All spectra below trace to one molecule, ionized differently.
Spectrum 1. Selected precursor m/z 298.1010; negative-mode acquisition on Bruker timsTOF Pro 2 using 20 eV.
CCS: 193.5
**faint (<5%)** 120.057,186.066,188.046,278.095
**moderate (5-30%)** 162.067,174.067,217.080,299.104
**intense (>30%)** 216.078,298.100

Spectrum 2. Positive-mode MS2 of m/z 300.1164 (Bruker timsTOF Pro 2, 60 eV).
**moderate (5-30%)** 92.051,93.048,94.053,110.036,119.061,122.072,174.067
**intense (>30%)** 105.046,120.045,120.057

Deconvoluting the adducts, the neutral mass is 299.1083 from 298.1010 as [M-H]-, 299.1091 from 300.1164 as [M+H]+.
{"formula": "C13H15F2N3O3", "fragments": "from the [M-H]- precursor, 216.078 C11H10N3O2-; 188.046 C9H6N3O2-; 174.067 C9H8N3O-; 162.067 C8H8N3O-", "smiles": "Cc1ccc(-c2cc(NC(=O)CCOCC(F)F)[nH]n2)o1"}
